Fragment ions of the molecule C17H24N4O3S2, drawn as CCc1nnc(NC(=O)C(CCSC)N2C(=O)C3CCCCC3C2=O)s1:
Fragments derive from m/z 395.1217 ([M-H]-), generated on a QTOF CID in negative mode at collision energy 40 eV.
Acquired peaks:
> 30 %	308.107	260.103	152.071	128.029
5–30 %	395.121	347.118	304.112	266.085	223.080	218.081	192.102	178.087	162.092
≤ 5 %	217.098	190.087
CCS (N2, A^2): 196.5
